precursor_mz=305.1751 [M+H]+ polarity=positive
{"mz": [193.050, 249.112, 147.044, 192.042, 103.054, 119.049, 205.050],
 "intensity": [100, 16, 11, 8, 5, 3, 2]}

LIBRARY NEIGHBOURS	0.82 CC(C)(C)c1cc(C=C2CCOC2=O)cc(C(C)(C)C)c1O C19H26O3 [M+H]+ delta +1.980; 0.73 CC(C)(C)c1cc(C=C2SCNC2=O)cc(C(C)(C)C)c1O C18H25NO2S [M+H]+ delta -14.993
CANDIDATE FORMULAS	C11H24N6O2S (-1.1 ppm), C18H24O4 (+1.2 ppm), C13H25ClN4O2 (+4.0 ppm); 10 CHNOPSFCl formulas within 5 ppm
FORMULA	C18H24O4
PRECURSOR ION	C18H25O4+
FRAGMENTS	249.112 C14H17O4+, 193.050 C10H9O4+, 192.042 C10H8O4+, 147.044 C9H7O2+
NEUTRAL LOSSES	C4H8 (butene) to 249.112
NAME	7,8-dibutoxy-4-methyl-2H-chromen-2-one
SMILES	CCCCOc1ccc2c(C)cc(=O)oc2c1OCCCC
INSTRUMENT	Orbitrap ID-X
COLLISION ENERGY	45% (normalized)
